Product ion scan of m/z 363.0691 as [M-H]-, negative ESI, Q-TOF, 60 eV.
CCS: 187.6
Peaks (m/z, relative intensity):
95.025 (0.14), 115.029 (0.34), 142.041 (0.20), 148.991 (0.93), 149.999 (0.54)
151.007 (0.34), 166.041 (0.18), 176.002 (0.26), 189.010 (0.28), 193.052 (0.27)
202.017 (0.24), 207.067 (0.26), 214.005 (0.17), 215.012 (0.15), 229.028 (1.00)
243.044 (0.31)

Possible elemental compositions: C10H16ClF3N4O5 (+0.7 ppm), C16H17ClN4O2S (+0.8 ppm), C24H12O4 (+7.7 ppm); 146 CHNOPSFCl formulas within 10 ppm. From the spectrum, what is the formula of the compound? C16H17ClN4O2S. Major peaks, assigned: 151.007 C7H4ClN2-; 149.999 C7H3ClN2-; 148.991 C7H2ClN2-. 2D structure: C(C)c1nc(S(=O)(=O)Nc2ccc(Cl)cc2C#N)cn1CC1CC1. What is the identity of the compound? N-(4-chloro-2-cyanophenyl)-1-(cyclopropylmethyl)-2-ethyl-1H-imidazole-4-sulfonamide.
